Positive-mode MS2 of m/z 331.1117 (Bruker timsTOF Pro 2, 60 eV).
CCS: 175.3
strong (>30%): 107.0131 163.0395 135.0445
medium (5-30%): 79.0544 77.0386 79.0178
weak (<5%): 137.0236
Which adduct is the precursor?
[M+H]+
Deduce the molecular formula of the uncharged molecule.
C17H18N2O3S
Write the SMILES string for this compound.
C1CCCN(C(=O)c2ccc3c(c2)OCCO3)C1c1nccs1
